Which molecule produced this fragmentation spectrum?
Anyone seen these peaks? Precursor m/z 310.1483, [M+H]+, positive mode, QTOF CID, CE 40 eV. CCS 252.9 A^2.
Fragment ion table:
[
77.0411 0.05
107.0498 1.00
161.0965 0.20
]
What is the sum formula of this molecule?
C16H23NO3S
Predicted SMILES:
O=S1(=O)CCCC(NCc2ccc(OCC3CC3)cc2)C1
